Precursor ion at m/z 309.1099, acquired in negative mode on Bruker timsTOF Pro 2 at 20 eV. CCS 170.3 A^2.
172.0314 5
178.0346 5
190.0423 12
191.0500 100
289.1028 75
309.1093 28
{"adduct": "[M-H]-", "neutral_mass": "310.1163", "candidate_formulas": "C7H15F5N6O2 (-1.6 ppm), C12H20F2N2O3S (+2.9 ppm), C15H16F6 (+5.0 ppm); 43 CHNOPSFCl formulas within 10 ppm", "formula": "C12H20F2N2O3S", "fragments": "289.1028 C12H18FN2O3S-, 191.0500 C6H11N2O3S-, 190.0423 C6H10N2O3S-, 178.0346 C6H9FNO2S-, 172.0314 C6H8N2O2S-", "smiles": "CCN1CC(NS(=O)(=O)CC2CCCC2(F)F)CC1=O"}
